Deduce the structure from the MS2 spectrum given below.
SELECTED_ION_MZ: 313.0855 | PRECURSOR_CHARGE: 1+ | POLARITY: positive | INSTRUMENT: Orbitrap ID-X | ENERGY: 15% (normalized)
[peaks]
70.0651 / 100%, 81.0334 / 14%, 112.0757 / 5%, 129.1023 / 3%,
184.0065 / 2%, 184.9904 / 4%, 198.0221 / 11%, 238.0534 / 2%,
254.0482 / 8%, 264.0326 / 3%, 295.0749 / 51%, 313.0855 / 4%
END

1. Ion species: [M+H]+
2. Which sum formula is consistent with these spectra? C13H16N2O5S
3. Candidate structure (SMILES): CNC(=O)C1CCCN1S(=O)(=O)c1ccccc1C(=O)O
